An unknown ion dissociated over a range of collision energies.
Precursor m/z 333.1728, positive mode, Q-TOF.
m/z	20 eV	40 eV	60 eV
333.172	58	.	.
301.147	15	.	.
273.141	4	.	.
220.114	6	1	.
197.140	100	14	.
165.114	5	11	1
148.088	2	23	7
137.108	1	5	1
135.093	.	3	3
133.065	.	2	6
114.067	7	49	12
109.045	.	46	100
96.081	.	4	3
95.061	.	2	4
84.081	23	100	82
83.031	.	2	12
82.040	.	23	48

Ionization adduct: [M+H]+. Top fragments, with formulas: 301.147 C16H18FN4O+, 114.067 C4H8N3O+, 109.045 C7H6F+, 84.081 C5H10N+, 82.040 C3H4N3+. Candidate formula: C17H21FN4O2. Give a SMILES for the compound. n1[nH]c(C2CCCCN2C(=O)Cc2ccccc2F)nc1COC.
